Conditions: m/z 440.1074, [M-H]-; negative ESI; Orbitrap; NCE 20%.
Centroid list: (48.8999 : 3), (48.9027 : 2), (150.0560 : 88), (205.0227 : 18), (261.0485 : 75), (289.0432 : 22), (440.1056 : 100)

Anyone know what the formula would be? C19H18F3N3O6. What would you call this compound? Andarine. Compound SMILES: CC(=O)Nc1ccc(OCC(C)(O)C(=O)Nc2ccc([N+](=O)[O-])c(C(F)(F)F)c2)cc1.
